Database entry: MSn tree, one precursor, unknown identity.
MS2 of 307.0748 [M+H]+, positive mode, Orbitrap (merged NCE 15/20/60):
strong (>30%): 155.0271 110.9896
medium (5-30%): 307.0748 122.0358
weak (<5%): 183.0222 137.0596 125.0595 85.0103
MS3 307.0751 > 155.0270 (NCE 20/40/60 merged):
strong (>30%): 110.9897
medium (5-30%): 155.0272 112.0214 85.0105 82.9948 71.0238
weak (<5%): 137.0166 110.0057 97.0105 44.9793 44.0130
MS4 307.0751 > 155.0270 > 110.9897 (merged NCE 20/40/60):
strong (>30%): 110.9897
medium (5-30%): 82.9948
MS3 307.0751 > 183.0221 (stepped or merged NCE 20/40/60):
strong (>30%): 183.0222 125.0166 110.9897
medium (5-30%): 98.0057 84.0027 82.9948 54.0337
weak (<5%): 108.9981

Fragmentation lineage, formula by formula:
C14H15N2O4S+ -(C8H8O3)-> C6H7N2OS+ -(CH4N2)-> C5H3OS+
C14H15N2O4S+ -(C7H8O2)-> C7H7N2O2S+
Formula: C14H14N2O4S
Smiles: COc1ccccc1OCC(=O)NNC(=O)c1cccs1
